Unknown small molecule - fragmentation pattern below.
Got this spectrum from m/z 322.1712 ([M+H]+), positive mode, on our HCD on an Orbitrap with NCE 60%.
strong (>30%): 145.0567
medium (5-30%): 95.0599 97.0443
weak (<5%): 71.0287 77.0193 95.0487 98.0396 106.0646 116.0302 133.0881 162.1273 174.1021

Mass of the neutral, [M+H]+ basis: 322.1712 - 1.0073 = 321.1639 Da
The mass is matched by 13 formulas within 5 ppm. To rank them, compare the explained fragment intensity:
C17H21F2N3O -4.2 ppm, 100%
C10H18F3N9 +0.6 ppm, 96%
C20H20FN3 -0.6 ppm, 25%
Chosen: C17H21F2N3O. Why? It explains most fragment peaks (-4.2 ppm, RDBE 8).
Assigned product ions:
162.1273 C11H16N+, loss of C6H6F2N2O
145.0567 C6H7F2N2+, loss of C11H15NO
133.0881 C9H11N+, loss of C8H11F2N2O
106.0646 C7H8N+, loss of C10H14F2N2O
98.0396 C5H5FN+, loss of C12H17FN2O
95.0599 C5H7N2+, loss of C12H15F2NO
Spectrum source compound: CCC(C)c1ccc(NC(=O)Cn2nc(C(F)F)cc2C)cc1, C17H21F2N3O.
